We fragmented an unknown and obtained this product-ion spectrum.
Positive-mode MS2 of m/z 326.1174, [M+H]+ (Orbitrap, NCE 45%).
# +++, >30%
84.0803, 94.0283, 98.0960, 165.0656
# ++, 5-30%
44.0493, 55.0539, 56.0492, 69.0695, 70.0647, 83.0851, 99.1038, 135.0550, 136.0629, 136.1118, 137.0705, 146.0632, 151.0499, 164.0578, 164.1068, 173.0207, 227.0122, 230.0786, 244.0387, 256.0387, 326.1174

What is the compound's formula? C14H19N3O4S. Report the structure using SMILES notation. CCc1nnc(-c2ccc(S(=O)(=O)N3CCCC(C)C3)o2)o1. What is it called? 1-{[5-(5-ETHYL-1,3,4-OXADIAZOL-2-YL)FURAN-2-YL]SULFONYL}-3-METHYLPIPERIDINE.
